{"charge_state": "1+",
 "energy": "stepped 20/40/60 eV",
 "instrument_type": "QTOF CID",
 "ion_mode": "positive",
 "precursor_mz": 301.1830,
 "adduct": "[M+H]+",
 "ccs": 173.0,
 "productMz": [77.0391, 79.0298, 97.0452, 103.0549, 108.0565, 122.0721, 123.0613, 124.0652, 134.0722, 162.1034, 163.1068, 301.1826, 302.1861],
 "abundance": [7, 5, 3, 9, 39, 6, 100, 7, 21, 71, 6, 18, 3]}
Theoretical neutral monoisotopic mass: 300.1750. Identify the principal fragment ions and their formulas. 162.1034 C9H12N3+, 123.0613 C8H8F+, 108.0565 C5H6N3+. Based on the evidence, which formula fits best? C17H21FN4. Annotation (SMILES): Cc1cc(CNC2CCN(c3ncccn3)CC2)ccc1F.
